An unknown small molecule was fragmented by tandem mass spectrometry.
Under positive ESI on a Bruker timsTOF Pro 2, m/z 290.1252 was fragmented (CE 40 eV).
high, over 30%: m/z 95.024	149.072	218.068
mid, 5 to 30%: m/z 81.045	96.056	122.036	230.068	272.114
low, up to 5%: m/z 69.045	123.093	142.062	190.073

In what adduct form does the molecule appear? [M+H]+
Elemental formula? C13H15N5O3
Structure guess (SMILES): O=C(O)Cn1ccc(NC(=O)c2cnn(CC3CC3)c2)n1
Known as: 2-{3-[1-(cyclopropylmethyl)-1H-pyrazole-4-amido]-1H-pyrazol-1-yl}acetic acid
